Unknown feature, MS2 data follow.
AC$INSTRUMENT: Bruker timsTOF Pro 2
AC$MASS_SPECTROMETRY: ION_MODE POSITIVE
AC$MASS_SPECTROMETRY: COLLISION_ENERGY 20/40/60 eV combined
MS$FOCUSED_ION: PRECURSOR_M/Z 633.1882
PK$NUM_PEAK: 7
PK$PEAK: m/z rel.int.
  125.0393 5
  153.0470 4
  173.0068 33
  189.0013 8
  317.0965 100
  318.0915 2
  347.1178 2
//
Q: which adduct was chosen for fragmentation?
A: [2M+H]+
Q: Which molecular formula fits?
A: C13H17FN2O4S
Q: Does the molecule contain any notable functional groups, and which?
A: lactam; methoxy; sulfonamide; benzene ring; aryl fluoride
Q: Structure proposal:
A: COc1ccc(S(=O)(=O)NC2C(=O)NCC2(C)C)cc1F
